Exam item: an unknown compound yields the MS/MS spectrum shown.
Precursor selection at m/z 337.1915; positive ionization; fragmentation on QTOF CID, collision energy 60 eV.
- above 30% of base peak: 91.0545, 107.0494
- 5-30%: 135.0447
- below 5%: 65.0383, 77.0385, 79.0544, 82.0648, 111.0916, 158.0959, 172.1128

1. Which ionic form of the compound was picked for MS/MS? [M+H]+
2. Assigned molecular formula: C21H24N2O2
3. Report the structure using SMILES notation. O=C(O)c1ccc(CN2CC3CCN(Cc4ccccc4)C3C2)cc1
4. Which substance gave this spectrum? rac-4-{[(3aR,6aR)-1-benzyl-octahydropyrrolo[3,4-b]pyrrol-5-yl]methyl}benzoic acid
